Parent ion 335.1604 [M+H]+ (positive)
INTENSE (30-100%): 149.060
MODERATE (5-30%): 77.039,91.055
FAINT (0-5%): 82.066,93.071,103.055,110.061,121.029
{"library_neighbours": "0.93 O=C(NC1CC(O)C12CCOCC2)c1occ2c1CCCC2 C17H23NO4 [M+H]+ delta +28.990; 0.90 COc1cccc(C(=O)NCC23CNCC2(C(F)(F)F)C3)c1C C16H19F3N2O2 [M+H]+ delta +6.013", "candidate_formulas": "C17H22N2O5 (+0.8 ppm), C11H23N6O4P (+3.8 ppm), C20H21F3O (-4.0 ppm), C15H27O6P (-4.2 ppm), C13H23F5N2S (+8.7 ppm); 50 CHNOPSFCl formulas within 10 ppm", "formula": "C17H22N2O5", "smiles": "CNC(=O)C1CCC(C(=O)O)N(C(=O)c2occ3c2CCCC3)C1", "instrument": "Bruker timsTOF Pro 2", "collision_energy": "60 eV", "ccs": "175.2"}
